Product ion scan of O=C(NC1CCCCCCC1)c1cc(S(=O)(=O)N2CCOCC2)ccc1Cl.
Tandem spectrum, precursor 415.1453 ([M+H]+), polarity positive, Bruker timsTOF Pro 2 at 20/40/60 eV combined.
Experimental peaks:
69.070 ; intensité 0.19 <C5H9+>
86.060 ; intensité 0.34 <C4H8NO+>
87.068 ; intensité 0.18 <C4H9NO+>
154.006 ; intensité 0.17 <C7H5ClNO+>
288.010 ; intensité 0.31 <C11H11ClNO4S+>
305.036 ; intensité 0.66 <C11H14ClN2O4S+>
415.146 ; intensité 1.00 <C19H28ClN2O4S+>
